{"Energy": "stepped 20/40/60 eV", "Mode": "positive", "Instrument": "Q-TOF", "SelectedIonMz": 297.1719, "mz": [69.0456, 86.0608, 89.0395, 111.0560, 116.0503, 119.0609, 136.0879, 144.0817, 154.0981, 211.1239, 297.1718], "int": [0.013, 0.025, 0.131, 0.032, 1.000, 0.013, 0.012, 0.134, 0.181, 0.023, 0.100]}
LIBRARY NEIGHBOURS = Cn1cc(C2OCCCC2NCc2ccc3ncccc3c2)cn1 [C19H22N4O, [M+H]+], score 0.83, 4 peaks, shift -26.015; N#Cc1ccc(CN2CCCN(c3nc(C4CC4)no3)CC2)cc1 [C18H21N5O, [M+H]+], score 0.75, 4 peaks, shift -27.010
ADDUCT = [M+H]+
FORMULA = C17H20N4O
FRAGMENTS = 154.0981 C7H12N3O+, 144.0817 C10H10N+, 116.0503 C8H6N+
GROUPS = alcohol, secondary amine, nitrile, benzene ring, pyrazole
SMILES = CCC(NC1CC(O)C1n1cccn1)c1ccc(C#N)cc1
